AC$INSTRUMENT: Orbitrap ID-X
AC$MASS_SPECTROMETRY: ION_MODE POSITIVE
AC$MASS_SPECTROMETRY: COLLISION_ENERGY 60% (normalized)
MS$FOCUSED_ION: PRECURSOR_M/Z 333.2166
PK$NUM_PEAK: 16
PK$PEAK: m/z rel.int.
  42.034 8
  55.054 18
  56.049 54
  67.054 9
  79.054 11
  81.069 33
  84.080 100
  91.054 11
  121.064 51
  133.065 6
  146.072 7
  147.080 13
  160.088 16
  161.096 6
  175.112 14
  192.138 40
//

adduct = [M+H]+
formula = C19H28N2O3
smiles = COc1cccc(C2CCN(C(=O)NC3CCC(O)CC3)CC2)c1
